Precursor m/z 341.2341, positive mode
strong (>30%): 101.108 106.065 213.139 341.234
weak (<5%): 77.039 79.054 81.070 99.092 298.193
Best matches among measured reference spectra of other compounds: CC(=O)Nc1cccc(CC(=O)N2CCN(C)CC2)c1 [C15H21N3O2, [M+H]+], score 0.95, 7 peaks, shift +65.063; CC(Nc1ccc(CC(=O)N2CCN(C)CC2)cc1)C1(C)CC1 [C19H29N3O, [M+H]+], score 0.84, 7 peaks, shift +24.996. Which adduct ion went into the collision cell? [M+H]+. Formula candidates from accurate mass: C20H28N4O (+1.5 ppm), C15H34FN2O3P (-6.7 ppm), C14H33ClN4O3 (+8.0 ppm); 22 CHNOPSFCl formulas within 10 ppm. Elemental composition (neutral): C20H28N4O. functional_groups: amide; tertiary amine; aniline nitrogen; nitrile; benzene ring; piperazine. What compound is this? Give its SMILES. CN1CCN(C(=O)Cc2ccc(NC3CCCC(C#N)C3)cc2)CC1. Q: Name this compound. 3-({4-[2-(4-methylpiperazin-1-yl)-2-oxoethyl]phenyl}amino)cyclohexane-1-carbonitrile. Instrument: Bruker timsTOF Pro 2. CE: stepped 20/40/60 eV. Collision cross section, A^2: 179.0.
